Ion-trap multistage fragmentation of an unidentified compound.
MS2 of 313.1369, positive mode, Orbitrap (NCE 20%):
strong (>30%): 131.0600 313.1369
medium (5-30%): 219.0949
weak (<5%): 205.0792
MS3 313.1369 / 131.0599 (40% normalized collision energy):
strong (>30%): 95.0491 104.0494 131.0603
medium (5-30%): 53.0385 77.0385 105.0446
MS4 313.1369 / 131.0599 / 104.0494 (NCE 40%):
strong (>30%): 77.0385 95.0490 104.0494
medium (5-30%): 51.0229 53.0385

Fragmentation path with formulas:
C18H21N2OS+, minus C10H14OS gives C8H7N2+, minus CHN gives C7H6N+
{"adduct": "[M+H]+", "formula": "C18H20N2OS", "smiles": "Cc1cccc(OCCCSCc2nc3ccccc3[nH]2)c1"}
